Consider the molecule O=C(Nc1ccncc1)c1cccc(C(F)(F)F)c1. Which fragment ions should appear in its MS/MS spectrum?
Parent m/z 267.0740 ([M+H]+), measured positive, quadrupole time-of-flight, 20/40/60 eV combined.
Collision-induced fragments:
[75.022, 2] C6H3+ / [95.029, 10] / [96.045, 75] / [125.020, 5] C7H3F2+ / [145.026, 100] C7H4F3+ / [172.037, 3] C8H5F3N+ / [173.022, 47] C8H4F3O+ / [267.075, 71] C13H10F3N2O+
Collision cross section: 161.4
